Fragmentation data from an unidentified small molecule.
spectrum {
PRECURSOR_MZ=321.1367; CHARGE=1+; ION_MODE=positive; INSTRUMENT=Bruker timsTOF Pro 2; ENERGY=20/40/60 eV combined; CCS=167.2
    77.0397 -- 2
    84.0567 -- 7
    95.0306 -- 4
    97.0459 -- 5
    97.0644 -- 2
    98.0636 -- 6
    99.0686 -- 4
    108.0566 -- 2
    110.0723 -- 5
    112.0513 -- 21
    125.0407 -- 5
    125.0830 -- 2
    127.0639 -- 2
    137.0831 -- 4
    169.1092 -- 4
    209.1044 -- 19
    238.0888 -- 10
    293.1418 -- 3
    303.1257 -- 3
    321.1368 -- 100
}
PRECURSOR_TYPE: [M+H]+. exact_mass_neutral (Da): 320.1285. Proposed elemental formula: C15H17FN4O3. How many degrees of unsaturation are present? 9. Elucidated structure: C1C(c2nncn2C)OCCN1C(=O)COc1ccccc1F.
